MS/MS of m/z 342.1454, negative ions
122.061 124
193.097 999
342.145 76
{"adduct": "[M-H]-", "candidate_formulas": "C15H25ClF3NO2 (+0.2 ppm), C14H25F3NO3P (+0.8 ppm), C18H21N3O4 (-1.5 ppm); 26 CHNOPSFCl formulas within 5 ppm", "formula": "C18H21N3O4", "groups": "ester, methoxy, urea, benzene ring, pyridine", "smiles": "CCOC(=O)c1cc(NC(=O)Nc2cccc(OC)c2)c(C)nc1C", "instrument": "Orbitrap ID-X", "collision_energy": "NCE 15"}
